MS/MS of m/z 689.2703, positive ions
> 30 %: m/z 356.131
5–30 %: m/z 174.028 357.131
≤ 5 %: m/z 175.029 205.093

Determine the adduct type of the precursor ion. [2M+Na]+
Based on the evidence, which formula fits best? C13H18F3N5O2
Instrument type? Bruker timsTOF Pro 2
Collision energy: stepped 20/40/60 eV
Collision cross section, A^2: 254.1
